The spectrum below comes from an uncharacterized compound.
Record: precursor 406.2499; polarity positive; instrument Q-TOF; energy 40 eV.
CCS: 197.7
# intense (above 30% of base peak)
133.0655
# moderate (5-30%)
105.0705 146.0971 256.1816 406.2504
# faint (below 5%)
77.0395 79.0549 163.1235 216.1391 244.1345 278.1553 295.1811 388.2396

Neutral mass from [M+H]+: 406.2499 - 1.0073 = 405.2426 Da.
10 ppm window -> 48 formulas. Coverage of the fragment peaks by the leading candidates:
C22H32FN3O3 -0.4 ppm, 95%
C25H31N3O2 +2.5 ppm, 99%
C22H35N3O2S -5.9 ppm, 95%
C18H28FN9O +6.3 ppm, 97%
Equal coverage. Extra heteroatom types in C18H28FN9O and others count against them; C25H31N3O2 stands (+2.5 ppm, RDBE 12).
Formulas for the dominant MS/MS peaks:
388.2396 C25H30N3O+, loss of water (H2O)
256.1816 C16H22N3+, loss of C9H10O2
244.1345 C15H18NO2+, loss of C10H14N2
216.1391 C14H18NO+, loss of C11H14N2O
163.1235 C10H15N2+, loss of C15H17NO2
146.0971 C10H12N+, loss of C15H20N2O2
133.0655 C9H9O+, loss of C16H23N3O
105.0705 C8H9+, loss of C17H23N3O2
Fragments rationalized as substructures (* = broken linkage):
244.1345 *C(=O)C1CCCN(C(=O)c2cc(C)cc(C)c2)C1
216.1391 *C1CCCN(C(=O)c2cc(C)cc(C)c2)C1
163.1235 *NCc1ccc2c(n1)CCCC2
146.0971 *Cc1ccc2c(n1)CCCC2
The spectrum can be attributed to 1-(3,5-dimethylbenzoyl)-N-[(5,6,7,8-tetrahydroquinolin-2-yl)methyl]piperidine-3-carboxamide, C25H31N3O2, N(Cc1ccc2c(n1)CCCC2)C(=O)C1CCCN(C(=O)c2cc(C)cc(C)c2)C1.
The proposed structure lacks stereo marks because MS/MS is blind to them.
